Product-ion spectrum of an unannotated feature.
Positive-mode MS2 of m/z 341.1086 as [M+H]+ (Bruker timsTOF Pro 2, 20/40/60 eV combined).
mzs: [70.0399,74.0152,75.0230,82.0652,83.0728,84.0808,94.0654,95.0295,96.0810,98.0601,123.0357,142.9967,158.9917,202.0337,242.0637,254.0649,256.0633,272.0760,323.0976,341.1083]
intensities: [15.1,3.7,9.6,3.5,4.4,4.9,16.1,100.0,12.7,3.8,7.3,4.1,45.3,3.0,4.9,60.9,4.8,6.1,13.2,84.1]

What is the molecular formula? C14H17FN4O3S
Compound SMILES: O=S(=O)(c1ccc(F)cc1)N1CCCC(O)(Cn2ccnn2)C1
